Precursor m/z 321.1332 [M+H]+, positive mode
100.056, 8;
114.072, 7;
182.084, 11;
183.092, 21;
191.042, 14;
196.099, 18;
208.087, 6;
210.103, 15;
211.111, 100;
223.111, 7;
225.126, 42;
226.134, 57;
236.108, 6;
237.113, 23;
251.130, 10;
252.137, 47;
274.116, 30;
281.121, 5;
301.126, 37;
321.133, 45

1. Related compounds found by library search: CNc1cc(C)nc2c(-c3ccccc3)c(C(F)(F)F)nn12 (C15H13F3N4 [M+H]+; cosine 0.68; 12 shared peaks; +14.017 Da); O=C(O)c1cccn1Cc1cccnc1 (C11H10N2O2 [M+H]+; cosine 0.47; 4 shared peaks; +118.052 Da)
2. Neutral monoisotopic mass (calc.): 320.1249
3. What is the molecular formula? C16H15F3N4
4. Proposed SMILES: Cc1cc(N(C)C)n2nc(C(F)(F)F)c(-c3ccccc3)c2n1
5. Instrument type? Bruker timsTOF Pro 2
6. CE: 40 eV
7. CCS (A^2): 171.4
